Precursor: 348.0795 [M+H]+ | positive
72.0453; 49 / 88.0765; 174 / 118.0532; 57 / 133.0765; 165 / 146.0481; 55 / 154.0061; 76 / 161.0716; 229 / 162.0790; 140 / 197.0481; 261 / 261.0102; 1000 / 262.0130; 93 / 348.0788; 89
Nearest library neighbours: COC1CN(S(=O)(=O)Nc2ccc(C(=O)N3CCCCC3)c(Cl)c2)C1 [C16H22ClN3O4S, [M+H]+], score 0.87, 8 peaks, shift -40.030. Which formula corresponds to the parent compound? C13H18ClN3O4S. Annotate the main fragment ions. 261.0102 C9H10ClN2O3S+; 197.0481 C9H10ClN2O+; 161.0716 C9H9N2O+; 154.0061 C7H5ClNO+; 133.0765 C8H9N2+; 88.0765 C4H10NO+; 72.0453 C3H6NO+. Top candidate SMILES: COC1CN(S(=O)(=O)Nc2ccc(C(=O)N(C)C)c(Cl)c2)C1. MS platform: Bruker timsTOF Pro 2. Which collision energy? 20/40/60 eV combined.
